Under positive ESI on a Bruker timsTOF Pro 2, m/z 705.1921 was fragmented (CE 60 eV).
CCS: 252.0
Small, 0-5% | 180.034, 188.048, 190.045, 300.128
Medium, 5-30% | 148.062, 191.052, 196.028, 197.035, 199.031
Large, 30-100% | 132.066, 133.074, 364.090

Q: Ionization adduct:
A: [2M+Na]+
Q: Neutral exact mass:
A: 341.1010
Q: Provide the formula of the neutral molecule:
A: C15H17F2N3O2S
Q: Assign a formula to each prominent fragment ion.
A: 364.090 C15H17F2N3NaO2S+, 133.074 C6H10N2Na+
Q: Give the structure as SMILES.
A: CC(C)n1cnc(S(=O)(=O)N2CCCc3cc(F)cc(F)c32)c1
